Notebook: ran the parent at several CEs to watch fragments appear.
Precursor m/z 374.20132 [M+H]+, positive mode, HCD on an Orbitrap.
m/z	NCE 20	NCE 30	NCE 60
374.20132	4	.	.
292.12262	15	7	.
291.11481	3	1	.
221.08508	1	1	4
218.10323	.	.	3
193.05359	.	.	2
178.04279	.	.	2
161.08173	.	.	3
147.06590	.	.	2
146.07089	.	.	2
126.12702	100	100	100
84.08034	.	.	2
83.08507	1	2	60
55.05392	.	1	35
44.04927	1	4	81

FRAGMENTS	292.12262 C13H18N5OS+, 126.12702 C8H16N+, 83.08507 C6H11+, 55.05392 C4H7+, 44.04927 C2H6N+
FORMULA	C19H27N5OS
SMILES	CN(Cc1nc(-c2ccc(N3CCSCC3)nc2)no1)C1CCCCC1
